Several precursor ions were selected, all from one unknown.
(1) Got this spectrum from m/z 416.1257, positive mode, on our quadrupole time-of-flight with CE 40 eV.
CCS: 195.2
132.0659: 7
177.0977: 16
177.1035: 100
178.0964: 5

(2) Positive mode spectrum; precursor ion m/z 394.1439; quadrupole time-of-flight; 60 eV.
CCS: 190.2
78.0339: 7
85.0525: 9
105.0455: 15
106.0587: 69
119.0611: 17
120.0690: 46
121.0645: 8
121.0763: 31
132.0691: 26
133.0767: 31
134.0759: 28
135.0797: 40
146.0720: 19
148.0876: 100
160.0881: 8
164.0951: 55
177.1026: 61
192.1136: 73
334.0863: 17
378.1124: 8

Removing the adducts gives 393.1365 from 416.1257 as [M+Na]+, 393.1366 from 394.1439 as [M+H]+.
1. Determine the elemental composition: C18H23N3O5S
2. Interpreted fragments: from the [M+Na]+ precursor, 178.0964 C9H12N3O+, 177.1035 C10H13N2O+
3. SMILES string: COc1ccc(S(=O)(=O)NCc2ccc(N3CCOCC3)nc2)cc1OC
